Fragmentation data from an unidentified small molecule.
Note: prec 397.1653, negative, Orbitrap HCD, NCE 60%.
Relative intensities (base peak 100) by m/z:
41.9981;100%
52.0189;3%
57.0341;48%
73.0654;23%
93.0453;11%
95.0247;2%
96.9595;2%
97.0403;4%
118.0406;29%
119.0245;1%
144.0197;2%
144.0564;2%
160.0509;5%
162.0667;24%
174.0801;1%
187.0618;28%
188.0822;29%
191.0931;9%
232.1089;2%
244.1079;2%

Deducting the [M+Cl]- adduct from the precursor gives 397.1653 - 34.9694 = 362.1959 Da.
Accurate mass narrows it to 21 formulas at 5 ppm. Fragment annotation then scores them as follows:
C11H26N10O2S -0.5 ppm, 60%
C18H26N4O4 +1.4 ppm, 99%
C15H27FN4O5 -1.8 ppm, 71%
C16H31N2O5P -3.2 ppm, 70%
C12H27N8O3P +4.2 ppm, 89%
C18H26N4O4 was retained as the molecular formula: +1.4 ppm, RDBE 8, best fragment agreement.
The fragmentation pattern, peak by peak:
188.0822 C10H10N3O-, loss of C8H16ClNO3
187.0618 C9H7N4O-, loss of C9H19ClO3
118.0406 C6H4N3-, loss of C12H22ClNO4
57.0341 C3H5O-, loss of C15H21ClN4O3
41.9981 CNO-, loss of C17H26ClN3O3; cyanate
Cleavage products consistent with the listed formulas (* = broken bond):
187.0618 *Nc1ncccc1C(=O)NC1CN(*)C1
Solution: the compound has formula C18H26N4O4 and SMILES CC(C)C(=O)Nc1ncccc1C(=O)NC1CN(C(=O)OC(C)(C)C)C1.
